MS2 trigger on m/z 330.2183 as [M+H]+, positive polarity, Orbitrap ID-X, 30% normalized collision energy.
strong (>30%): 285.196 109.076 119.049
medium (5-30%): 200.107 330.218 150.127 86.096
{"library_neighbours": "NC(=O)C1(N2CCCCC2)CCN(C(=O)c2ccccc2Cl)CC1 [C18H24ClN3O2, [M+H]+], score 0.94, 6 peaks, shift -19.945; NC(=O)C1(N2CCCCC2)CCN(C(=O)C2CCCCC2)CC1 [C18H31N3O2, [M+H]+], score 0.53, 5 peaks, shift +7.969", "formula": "C19H27N3O2", "precursor_ion": "C19H28N3O2+", "fragments": "285.196 C18H25N2O+; 200.107 C13H14NO+; 150.127 C10H16N+; 119.049 C8H7O+; 109.076 C6H9N2+", "name": "1'-(4-methylbenzoyl)-1,4'-bipiperidine-4'-carboxamide", "smiles": "C(=O)(c1ccc(C)cc1)N1CCC(C(N)=O)(N2CCCCC2)CC1"}
